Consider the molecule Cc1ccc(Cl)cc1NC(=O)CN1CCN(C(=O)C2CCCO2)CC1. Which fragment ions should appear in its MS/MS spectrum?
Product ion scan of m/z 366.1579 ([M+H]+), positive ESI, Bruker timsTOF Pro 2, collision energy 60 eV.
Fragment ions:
strong (>30%): 70.065 [C4H8N+] 71.049 [C4H7O+] 99.092 [C5H11N2+]
medium (5-30%): 84.067 [C4H8N2+] 97.076 [C5H9N2+] 98.060 [C5H8NO+] 98.084 [C5H10N2+]
weak (<5%): 197.127
Collision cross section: 192.6
